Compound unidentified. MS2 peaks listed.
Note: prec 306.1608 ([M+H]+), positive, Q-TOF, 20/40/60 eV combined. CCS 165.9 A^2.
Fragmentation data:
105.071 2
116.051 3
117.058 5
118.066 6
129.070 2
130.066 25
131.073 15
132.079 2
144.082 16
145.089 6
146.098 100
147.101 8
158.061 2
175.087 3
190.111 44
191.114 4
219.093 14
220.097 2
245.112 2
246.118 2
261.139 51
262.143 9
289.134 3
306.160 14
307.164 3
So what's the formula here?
C19H19N3O
Proposed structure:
CC1CC(C(N)=O)c2ccccc2N1Cc1ccccc1C#N
